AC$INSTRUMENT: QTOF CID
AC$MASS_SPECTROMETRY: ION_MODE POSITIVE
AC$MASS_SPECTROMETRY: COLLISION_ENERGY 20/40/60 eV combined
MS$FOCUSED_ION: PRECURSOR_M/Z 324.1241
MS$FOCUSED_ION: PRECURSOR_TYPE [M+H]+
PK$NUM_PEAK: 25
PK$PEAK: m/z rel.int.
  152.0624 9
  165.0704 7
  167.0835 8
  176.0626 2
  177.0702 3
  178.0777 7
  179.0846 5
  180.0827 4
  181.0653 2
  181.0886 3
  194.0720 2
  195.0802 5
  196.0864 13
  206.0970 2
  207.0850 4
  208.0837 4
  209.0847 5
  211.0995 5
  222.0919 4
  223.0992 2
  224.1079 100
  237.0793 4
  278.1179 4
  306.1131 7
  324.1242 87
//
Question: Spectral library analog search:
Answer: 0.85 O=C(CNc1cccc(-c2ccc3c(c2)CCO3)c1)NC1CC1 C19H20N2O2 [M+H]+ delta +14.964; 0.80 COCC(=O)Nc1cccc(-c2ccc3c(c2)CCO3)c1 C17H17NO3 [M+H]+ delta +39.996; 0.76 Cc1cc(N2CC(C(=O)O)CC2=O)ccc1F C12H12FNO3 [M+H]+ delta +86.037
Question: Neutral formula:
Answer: C19H17NO4
Question: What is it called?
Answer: 1-[3-(2,3-dihydro-1-benzofuran-5-yl)phenyl]-5-oxopyrrolidine-3-carboxylic acid
Question: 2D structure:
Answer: c1cc(-c2cccc(N3CC(C(=O)O)CC3=O)c2)cc2c1OCC2
